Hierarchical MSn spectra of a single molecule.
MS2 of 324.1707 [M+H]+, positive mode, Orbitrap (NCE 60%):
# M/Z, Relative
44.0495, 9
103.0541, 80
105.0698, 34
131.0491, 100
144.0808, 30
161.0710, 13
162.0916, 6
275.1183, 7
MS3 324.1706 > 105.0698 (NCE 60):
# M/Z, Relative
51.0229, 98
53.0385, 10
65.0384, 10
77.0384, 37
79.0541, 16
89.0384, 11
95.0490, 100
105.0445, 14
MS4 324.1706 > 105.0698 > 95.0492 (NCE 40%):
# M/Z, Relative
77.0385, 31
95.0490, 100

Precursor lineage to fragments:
C19H22N3O2+ -(C11H13N3O2)-> C8H9+
1. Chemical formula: C19H21N3O2
2. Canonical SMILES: CNCCc1ccccc1C(=O)Nc1ccc2c(c1)CCC(=O)N2
